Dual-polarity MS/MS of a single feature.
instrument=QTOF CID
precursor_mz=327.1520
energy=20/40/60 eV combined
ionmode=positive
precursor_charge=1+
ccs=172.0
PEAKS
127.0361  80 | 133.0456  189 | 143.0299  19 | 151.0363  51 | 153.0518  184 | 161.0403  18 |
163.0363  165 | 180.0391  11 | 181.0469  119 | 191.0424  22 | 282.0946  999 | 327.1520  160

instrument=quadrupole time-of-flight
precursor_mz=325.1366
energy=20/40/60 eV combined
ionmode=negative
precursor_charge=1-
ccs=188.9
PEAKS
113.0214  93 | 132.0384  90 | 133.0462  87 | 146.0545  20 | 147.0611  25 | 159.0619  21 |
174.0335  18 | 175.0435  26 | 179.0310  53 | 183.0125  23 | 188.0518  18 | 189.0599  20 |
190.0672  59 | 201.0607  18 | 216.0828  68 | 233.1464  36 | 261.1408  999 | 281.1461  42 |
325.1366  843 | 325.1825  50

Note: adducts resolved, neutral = 326.1447 from 327.1520 as [M+H]+, 326.1439 from 325.1366 as [M-H]-.
Suggest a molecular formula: C16H20F2N2O3. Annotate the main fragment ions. from the [M+H]+ precursor, 282.0946 C14H14F2NO3+; 181.0469 C10H7F2O+; 163.0363 C10H5F2+; 153.0518 C9H7F2+; 127.0361 C7H5F2+. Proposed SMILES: CN(C)CCN(CC(=O)O)C(=O)C1CC1c1cccc(F)c1F. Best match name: 2-{1-[2-(2,3-difluorophenyl)cyclopropyl]-N-[2-(dimethylamino)ethyl]formamido}acetic acid.
